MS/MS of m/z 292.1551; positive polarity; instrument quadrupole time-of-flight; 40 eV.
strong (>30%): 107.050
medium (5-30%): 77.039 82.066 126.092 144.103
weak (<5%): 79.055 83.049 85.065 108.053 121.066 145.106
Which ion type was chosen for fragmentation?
[M+H]+
What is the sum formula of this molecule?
C16H21NO4
Functional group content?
carboxylic acid; amide; phenol; benzene ring; piperidine
What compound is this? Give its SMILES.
O=C(O)CC1CCN(C(=O)CCc2ccc(O)cc2)CC1
